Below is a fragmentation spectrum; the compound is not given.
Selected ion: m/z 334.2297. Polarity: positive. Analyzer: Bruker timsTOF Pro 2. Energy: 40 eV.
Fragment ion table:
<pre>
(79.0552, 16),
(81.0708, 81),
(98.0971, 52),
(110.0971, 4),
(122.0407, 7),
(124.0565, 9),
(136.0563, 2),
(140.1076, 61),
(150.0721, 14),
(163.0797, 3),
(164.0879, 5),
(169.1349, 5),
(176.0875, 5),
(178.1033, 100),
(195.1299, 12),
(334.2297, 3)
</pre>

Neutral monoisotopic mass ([M+H]+): 334.2297 - 1.0073 = 333.2224 Da
14 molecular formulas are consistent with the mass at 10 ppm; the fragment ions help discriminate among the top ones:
C16H29F2N3O2 -1.1 ppm, 37%
C19H28FN3O +2.3 ppm, 78%
C17H33FNO2P -2.6 ppm, 39%
C14H31N5O2S +7.7 ppm, 72%
C19H28FN3O explains the most fragment signal, so it is taken as the formula (+2.3 ppm, 7 rings plus double bonds).
With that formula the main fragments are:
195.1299 C11H16FN2+, loss of C8H13NO
178.1033 C11H13FN+, loss of C8H16N2O
176.0875 C11H11FN+, loss of C8H18N2O
150.0721 C9H9FN+, loss of C10H20N2O
140.1076 C8H14NO+, loss of C11H15FN2
124.0565 C7H7FN+, loss of C12H22N2O
122.0407 C7H5FN+, loss of C12H24N2O
98.0971 C6H12N+, loss of C13H17FN2O
81.0708 C6H9+, loss of C13H20FN3O
Structural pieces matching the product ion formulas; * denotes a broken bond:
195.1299 *NCC1CCN(c2ccc(F)cc2)C1
178.1033 *CC1CCN(c2ccc(F)cc2)C1
176.0875 *CC1CCN(c2ccc(F)cc2)C1
150.0721 *CCN(C*)c1ccc(F)cc1
These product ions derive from CC(=O)NC1CCC(NCC2CCN(c3ccc(F)cc3)C2)CC1, molecular formula C19H28FN3O.
